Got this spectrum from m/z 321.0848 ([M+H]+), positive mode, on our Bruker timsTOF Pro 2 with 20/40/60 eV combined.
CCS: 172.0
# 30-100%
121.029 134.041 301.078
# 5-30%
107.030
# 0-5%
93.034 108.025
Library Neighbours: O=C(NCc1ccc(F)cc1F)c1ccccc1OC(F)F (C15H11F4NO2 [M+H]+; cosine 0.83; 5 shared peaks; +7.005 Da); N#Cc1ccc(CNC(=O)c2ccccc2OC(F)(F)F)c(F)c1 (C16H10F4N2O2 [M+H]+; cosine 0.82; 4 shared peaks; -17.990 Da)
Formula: C16H11F3N2O2
Smiles: N#Cc1ccc(CNC(=O)c2ccccc2OC(F)F)c(F)c1
